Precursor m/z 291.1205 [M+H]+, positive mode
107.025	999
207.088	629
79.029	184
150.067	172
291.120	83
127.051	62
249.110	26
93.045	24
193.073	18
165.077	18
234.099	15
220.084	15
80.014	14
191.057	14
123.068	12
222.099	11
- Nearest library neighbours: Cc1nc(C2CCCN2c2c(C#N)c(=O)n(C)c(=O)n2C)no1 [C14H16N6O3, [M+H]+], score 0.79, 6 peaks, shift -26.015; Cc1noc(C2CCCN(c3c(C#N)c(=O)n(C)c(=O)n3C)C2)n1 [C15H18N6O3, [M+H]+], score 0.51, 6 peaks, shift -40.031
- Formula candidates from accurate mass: C12H14N6O3 (+1.7 ppm), C9H21ClF2N4S (-3.9 ppm), C16H18O5 (-7.6 ppm), C14H23ClO2S (+8.6 ppm), C20H15FO (+8.7 ppm); 35 CHNOPSFCl formulas within 10 ppm
- Formula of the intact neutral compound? C12H14N6O3
- For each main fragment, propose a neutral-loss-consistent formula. 207.088 C9H11N4O2+; 107.025 C5H3N2O+; 79.029 C4H3N2+
- Structure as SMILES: Cc1nc(CN(C)c2c(C#N)c(=O)n(C)c(=O)n2C)no1
- Instrument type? Bruker timsTOF Pro 2
- Energy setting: 20/40/60 eV combined
- Collision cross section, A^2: 162.7
